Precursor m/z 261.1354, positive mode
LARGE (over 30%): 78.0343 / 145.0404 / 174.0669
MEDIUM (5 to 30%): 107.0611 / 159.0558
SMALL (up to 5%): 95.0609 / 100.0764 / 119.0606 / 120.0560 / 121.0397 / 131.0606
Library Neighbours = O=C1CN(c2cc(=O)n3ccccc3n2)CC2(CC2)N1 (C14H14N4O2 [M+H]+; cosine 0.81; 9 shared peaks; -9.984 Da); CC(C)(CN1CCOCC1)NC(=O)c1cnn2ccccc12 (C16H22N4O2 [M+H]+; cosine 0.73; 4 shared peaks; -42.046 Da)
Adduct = [M+H]+
Formula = C13H16N4O2
Name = 2-({4-oxo-4H-pyrido[1,2-a]pyrimidin-2-yl}amino)-N-(propan-2-yl)acetamide
Smiles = CC(C)NC(=O)CNc1cc(=O)n2ccccc2n1
Instrument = Bruker timsTOF Pro 2
Collision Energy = 40 eV
Ccs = 160.8
